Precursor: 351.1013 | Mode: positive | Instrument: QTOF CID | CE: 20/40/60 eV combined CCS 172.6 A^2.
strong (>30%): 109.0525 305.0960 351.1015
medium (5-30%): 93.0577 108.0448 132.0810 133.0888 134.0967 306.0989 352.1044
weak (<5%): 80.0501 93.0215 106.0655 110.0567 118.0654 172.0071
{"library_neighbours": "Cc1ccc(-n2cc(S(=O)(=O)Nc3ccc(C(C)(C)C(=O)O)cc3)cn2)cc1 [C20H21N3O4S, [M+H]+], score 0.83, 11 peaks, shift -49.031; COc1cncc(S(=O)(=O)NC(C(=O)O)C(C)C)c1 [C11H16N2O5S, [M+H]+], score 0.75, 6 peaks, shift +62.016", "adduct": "[M+H]+", "formula": "C16H18N2O5S", "groups": "carboxylic acid; methoxy; aniline nitrogen; sulfonamide; benzene ring; pyridine", "smiles": "COc1ccc(S(=O)(=O)Nc2ccc(C(C)(C)C(=O)O)cc2)cn1"}
